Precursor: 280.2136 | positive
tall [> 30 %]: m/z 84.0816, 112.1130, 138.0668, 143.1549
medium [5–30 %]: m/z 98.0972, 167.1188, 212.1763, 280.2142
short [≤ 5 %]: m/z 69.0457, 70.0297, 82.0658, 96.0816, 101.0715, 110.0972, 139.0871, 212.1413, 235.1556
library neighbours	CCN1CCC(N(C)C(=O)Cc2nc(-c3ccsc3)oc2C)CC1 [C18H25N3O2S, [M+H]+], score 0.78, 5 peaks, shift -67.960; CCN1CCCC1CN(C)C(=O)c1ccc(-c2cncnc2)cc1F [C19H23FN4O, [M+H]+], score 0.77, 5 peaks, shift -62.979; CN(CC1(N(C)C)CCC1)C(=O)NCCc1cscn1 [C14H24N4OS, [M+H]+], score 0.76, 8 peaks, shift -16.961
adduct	[M+H]+
candidate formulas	C14H25N5O (+1.5 ppm), C11H26FN5O2 (-2.6 ppm), C12H30N3O2P (-4.4 ppm); 5 CHNOPSFCl formulas within 10 ppm
formula	C14H25N5O
smiles	CN(CC1(N(C)C)CCC1)C(=O)NCCn1ccnc1
instrument	Bruker timsTOF Pro 2
collision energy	20/40/60 eV combined
ccs	158.3
